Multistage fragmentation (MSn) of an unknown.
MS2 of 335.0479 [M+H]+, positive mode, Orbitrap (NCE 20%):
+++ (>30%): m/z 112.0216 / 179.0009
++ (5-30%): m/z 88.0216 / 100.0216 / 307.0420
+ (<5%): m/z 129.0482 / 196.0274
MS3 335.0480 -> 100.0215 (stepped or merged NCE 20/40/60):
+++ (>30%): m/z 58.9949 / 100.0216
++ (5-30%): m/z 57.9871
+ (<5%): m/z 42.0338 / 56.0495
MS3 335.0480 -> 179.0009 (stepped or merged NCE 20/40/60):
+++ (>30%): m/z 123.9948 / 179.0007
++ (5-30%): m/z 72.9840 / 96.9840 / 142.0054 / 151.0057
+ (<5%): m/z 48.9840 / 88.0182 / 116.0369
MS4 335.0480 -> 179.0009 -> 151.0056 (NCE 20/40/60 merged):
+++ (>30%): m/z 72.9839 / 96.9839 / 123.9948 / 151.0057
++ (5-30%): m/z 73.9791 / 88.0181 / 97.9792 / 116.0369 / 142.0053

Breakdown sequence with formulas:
C13H12ClN6OS+ -(C9H6ClN5O)-> C4H6NS+
Molecular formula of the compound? C13H11ClN6OS
Elucidated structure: Cc1ncc(CNC(=O)c2ccc(-n3cnnn3)cc2Cl)s1
